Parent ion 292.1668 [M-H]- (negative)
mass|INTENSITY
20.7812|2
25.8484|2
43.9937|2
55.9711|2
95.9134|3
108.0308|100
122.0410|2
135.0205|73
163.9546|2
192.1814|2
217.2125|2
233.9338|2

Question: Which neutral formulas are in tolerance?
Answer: C15H23N3O3 (+0.5 ppm), C12H24FN3O4 (-3.4 ppm), C9H24N7O2P (+4.0 ppm), C15H23F4N (-8.8 ppm), C11H19N9O (+9.6 ppm); 14 CHNOPSFCl formulas within 10 ppm
Question: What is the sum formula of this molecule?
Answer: C15H23N3O3
Question: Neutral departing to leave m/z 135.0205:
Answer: C9H19NO
Question: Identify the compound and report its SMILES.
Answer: CCCOc1cncc(NC(=O)C(N)C2CCOCC2)c1
Question: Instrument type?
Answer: Bruker timsTOF Pro 2
Question: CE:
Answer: 60 eV
Question: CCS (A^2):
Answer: 185.1
